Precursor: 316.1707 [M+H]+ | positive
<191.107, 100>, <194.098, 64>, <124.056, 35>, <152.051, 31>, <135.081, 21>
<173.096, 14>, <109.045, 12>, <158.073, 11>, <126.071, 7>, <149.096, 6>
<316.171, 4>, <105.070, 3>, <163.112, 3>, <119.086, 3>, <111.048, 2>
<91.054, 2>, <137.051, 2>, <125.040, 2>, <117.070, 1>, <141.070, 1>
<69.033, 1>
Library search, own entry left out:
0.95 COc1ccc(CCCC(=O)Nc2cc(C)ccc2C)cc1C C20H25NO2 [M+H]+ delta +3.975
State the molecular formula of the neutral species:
C19H22FNO2
Q: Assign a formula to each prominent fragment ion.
194.098 C11H13FNO+; 191.107 C12H15O2+; 173.096 C12H13O+; 158.073 C11H10O+; 152.051 C8H7FNO+; 135.081 C9H11O+; 124.056 C7H7FN+; 109.045 C7H6F+
Putative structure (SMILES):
COc1ccc(CCCC(=O)Nc2cccc(F)c2C)c(C)c1
Compound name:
N-(3-fluoro-2-methylphenyl)-4-(4-methoxy-2-methylphenyl)butanamide
MS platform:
Orbitrap ID-X
Collision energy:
merged NCE 20/30/60
